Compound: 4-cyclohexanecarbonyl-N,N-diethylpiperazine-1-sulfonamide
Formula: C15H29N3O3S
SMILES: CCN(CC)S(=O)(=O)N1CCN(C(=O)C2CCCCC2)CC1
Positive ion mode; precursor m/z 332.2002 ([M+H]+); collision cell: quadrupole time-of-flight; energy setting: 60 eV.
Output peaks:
> 30 % at m/z 83.0857 [C6H11+],85.0759 [C4H9N2+].
5–30 % at m/z 74.0969 [C4H12N+],83.0607 [C4H7N2+],84.0685 [C4H8N2+],149.0392.
≤ 5 % at m/z 68.0499 [C4H6N+],128.1084 [C7H14NO+].
CCS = 177.1
